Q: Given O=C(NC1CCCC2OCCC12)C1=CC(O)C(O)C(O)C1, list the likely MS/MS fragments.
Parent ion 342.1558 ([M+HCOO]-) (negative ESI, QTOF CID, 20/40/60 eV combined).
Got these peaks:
81.0338:41[C5H5O-] 83.0494:27[C5H7O-] 85.0287:23[C4H5O2-] 93.0337:108[C6H5O-] 111.0444:351[C6H7O2-] 136.0404:30[C7H6NO2-] 222.1134:288[C12H16NO3-] 224.1299:38[C12H18NO3-] 236.1290:35[C13H18NO3-] 250.1447:365[C14H20NO3-] 252.1248:55[C13H18NO4-] 260.1291:873[C15H18NO3-] 278.1395:756[C15H20NO4-] 296.1496:644[C15H22NO5-] 342.1552:999
CCS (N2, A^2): 180.8
